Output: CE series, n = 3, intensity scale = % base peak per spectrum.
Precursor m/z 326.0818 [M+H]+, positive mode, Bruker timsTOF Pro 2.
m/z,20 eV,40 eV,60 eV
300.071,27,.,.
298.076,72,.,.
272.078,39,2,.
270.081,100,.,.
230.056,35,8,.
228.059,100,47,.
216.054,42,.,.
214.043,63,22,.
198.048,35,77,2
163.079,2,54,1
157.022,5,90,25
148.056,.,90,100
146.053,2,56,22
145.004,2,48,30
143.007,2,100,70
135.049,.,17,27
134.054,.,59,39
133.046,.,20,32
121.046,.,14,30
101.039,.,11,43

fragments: 228.059 C11H12ClFNO+; 214.043 C10H10ClFNO+; 198.048 C10H10ClFN+; 163.079 C10H10FN+; 157.022 C8H7ClF+; 148.056 C9H7FN+; 146.053 C10H7F+; 143.007 C7H5ClF+
formula: C13H13ClFN5O2
smiles: O=C(Cn1cnnn1)N1CCOC(c2ccc(F)c(Cl)c2)C1
